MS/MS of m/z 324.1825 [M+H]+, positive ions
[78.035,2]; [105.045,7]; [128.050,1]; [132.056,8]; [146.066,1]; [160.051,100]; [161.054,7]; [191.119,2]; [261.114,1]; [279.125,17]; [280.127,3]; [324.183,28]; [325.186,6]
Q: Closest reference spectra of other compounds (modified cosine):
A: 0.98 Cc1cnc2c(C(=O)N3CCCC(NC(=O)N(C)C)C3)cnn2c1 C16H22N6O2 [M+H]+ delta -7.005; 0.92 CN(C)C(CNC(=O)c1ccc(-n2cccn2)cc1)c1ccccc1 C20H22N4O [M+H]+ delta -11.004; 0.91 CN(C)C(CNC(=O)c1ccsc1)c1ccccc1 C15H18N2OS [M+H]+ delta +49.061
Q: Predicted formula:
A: C18H21N5O
Q: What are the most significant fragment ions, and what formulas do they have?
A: 279.125 C16H15N4O+, 160.051 C8H6N3O+, 132.056 C7H6N3+
Q: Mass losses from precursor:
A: C2H7N (dimethylamine or ethylamine) to 279.125
Q: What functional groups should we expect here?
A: amide, tertiary amine, benzene ring, pyrazole, pyrimidine
Q: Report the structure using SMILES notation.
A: Cc1ccn2ncc(C(=O)Nc3ccccc3CCN(C)C)c2n1
Q: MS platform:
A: Bruker timsTOF Pro 2
Q: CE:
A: 20/40/60 eV combined
Q: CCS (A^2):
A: 178.4
